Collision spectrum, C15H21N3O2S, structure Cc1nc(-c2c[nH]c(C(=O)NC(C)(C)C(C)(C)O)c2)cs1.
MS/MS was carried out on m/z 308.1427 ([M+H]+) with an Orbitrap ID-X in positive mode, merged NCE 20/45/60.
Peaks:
103.0539 34
119.0489 25
123.0914 16 C7H11N2+
124.0754 87 C7H10NO+
130.0649 59
134.0961 16
149.0707 100 C8H9N2O+
160.0756 10
162.1275 26
176.0706 28 C10H10NO2+
